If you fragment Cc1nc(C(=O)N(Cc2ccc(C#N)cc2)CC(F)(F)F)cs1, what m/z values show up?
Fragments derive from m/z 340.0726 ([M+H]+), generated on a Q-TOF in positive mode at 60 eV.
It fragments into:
strong (>30%): 89.0397 116.0501 126.0022 [C5H4NOS+]
medium (5-30%): 84.9753 98.0069
weak (<5%): 90.0350
Collision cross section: 179.5
